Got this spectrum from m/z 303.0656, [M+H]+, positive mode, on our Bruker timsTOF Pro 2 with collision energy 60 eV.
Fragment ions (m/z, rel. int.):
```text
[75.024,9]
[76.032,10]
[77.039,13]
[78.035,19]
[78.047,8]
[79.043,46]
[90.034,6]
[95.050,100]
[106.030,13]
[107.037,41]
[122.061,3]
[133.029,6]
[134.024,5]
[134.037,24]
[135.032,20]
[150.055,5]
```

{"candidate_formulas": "C11H14N2O6S (+3.5 ppm), C7H13F3N6S2 (-4.0 ppm), C11H17ClF2O3S (+9.3 ppm); 68 CHNOPSFCl formulas within 10 ppm", "formula": "C11H14N2O6S", "smiles": "COC(=O)CNS(=O)(=O)c1ccc(OC)c(C(N)=O)c1"}
